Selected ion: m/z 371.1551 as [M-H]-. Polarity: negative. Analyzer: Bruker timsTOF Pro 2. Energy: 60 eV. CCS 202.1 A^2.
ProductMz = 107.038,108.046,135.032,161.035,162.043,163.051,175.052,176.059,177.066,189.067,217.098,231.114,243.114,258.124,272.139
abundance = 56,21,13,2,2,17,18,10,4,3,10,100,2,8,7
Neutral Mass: 372.1620
Precursor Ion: C19H23N4O2S-
Fragments: 272.139 C15H18N3O2-, 258.124 C14H16N3O2-, 231.114 C13H15N2O2-, 217.098 C12H13N2O2-, 176.059 C9H8N2O2-, 175.052 C9H7N2O2-, 163.051 C8H7N2O2-, 108.046 C6H6NO-
Formula: C19H24N4O2S
Rdbe: 10
Groups: amide, tertiary amine, pyridine, piperidine, thiazole
Smiles: Cc1cc(=O)[nH]cc1C(=O)N1CCC2(CC1)CC2N(C)Cc1nccs1
